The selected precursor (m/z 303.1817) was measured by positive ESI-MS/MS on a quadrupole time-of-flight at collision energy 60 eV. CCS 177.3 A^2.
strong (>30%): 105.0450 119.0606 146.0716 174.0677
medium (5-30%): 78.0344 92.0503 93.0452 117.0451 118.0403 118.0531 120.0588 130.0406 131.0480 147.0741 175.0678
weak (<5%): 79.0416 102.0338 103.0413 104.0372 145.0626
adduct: [M+H]+
neutral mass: 302.1743
fragments: 174.0677 C9H8N3O+; 146.0716 C8H8N3+; 130.0406 C7H4N3+; 92.0503 C6H6N+; 78.0344 C5H4N+
formula: C16H22N4O2
smiles: C(=O)(c1cnc2c(c1)c(C)nn2C)N1CCC(OCC)CC1
